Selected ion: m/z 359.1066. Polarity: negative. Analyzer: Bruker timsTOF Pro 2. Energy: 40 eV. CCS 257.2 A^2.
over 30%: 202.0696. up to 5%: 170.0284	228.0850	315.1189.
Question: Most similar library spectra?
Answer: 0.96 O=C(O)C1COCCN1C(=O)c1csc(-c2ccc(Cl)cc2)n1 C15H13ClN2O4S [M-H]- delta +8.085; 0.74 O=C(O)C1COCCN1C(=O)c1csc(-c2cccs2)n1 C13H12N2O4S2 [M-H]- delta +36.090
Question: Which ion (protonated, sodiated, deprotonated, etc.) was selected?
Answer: [M-H]-
Question: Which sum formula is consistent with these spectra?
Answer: C18H20N2O4S
Question: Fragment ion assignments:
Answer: 202.0696 C12H12NS-
Question: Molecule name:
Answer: 4-{2-[4-(propan-2-yl)phenyl]-1,3-thiazole-4-carbonyl}morpholine-3-carboxylic acid
Question: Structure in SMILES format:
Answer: CC(C)c1ccc(-c2nc(C(=O)N3CCOCC3C(=O)O)cs2)cc1
